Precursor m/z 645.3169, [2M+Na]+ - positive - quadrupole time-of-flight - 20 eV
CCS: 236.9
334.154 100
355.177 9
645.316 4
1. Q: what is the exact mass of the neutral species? 311.1634
2. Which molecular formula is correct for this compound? C18H21N3O2
3. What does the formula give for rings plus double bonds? 10
